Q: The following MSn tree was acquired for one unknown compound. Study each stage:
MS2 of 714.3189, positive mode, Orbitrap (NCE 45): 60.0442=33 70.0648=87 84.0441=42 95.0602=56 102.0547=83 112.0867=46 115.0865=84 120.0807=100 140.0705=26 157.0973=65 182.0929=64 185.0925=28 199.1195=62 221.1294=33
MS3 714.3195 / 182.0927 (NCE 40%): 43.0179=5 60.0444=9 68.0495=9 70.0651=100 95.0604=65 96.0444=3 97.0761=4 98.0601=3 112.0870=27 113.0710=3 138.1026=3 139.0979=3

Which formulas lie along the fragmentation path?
C32H44N9O10+, minus C24H32N6O8 gives C8H12N3O2+
Adduct	[M+H]+
Formula	C32H43N9O10
Smiles	CC(=O)NC(CCCN=C(N)N)C(=O)NC(CCC(=O)O)C(=O)NC(C(=O)NC(Cc1ccccc1)C(=O)Nc1ccc([N+](=O)[O-])cc1)C(C)O
Name	RETF
